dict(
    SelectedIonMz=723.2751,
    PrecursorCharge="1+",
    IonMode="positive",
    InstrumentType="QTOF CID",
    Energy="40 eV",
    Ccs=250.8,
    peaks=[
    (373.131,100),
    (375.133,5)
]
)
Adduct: [2M+Na]+
Formula: C16H22N4O3S
Fragments: 373.131 C16H22N4NaO3S+
